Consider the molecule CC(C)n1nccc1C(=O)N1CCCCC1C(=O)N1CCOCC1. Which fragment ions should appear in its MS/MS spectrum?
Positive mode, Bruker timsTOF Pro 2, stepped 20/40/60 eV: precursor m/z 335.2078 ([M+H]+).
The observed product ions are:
above 30% of base peak at m/z 84.0809 [C5H10N+] 95.0242 [C4H3N2O+] 178.0982 [C9H12N3O+] 206.0933 [C10H12N3O2+] 335.2085 [C17H27N4O3+].
5-30% at m/z 220.1450 [C12H18N3O+] 248.1401 [C13H18N3O2+].
below 5% at m/z 137.0715 [C7H9N2O+].
CCS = 179.8
